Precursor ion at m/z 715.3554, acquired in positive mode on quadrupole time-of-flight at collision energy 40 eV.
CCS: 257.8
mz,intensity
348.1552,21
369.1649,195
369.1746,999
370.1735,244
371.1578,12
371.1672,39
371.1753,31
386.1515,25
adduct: [2M+Na]+
formula: C18H26N4OS
